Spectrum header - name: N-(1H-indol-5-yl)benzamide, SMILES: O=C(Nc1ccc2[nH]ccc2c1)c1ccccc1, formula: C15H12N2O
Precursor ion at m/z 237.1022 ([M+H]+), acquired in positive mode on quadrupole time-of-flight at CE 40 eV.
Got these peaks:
strong (>30%): 77.040 105.034
medium (5-30%): 116.051 131.061
weak (<5%): 104.051
CCS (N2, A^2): 153.9
